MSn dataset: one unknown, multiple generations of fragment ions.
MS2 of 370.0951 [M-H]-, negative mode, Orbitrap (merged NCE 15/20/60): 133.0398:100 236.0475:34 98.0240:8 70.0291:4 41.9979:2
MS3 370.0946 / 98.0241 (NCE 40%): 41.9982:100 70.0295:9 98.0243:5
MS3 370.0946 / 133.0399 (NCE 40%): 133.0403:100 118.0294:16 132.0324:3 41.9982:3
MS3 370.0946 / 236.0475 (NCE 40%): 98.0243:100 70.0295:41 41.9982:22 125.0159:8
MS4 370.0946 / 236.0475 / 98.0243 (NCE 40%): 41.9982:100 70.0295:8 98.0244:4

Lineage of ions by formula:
C19H17ClN3O3-, minus C15H13ClN2O gives C4H4NO2-
C19H17ClN3O3-, minus C12H12ClNO2 gives C7H5N2O-
C19H17ClN3O3-, minus C7H6N2O gives C12H11ClNO2-, minus C8H7Cl gives C4H4NO2-
{"formula": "C19H18ClN3O3", "smiles": "O=C(CCC(=O)Nc1noc2ccccc12)NCCc1ccc(Cl)cc1", "name": "N-(1,2-BENZOXAZOL-3-YL)-N'-[2-(4-CHLOROPHENYL)ETHYL]BUTANEDIAMIDE"}
